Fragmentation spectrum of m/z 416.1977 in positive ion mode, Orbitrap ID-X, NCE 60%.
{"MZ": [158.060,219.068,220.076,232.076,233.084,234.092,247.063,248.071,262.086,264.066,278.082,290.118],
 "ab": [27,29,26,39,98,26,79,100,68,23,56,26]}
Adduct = [M+H]+
Formula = C25H25N3O3
Smiles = CCOc1cc(C(Nc2cc(C)ccn2)c2ccc3cccnc3c2O)ccc1OC
